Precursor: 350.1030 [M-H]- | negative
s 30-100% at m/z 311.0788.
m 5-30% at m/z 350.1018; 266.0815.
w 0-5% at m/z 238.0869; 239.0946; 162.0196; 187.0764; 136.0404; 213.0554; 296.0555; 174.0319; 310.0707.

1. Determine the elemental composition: C20H17NO5
2. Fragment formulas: 311.0788 C17H13NO5-, 266.0815 C16H12NO3-, 239.0946 C15H13NO2-, 238.0869 C15H12NO2-, 162.0196 C8H4NO3-
3. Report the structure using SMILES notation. C#CCOc1ccc(C=CC(=O)Nc2ccccc2C(=O)O)cc1OC
4. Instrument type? Orbitrap ID-X
5. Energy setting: 20% (normalized)
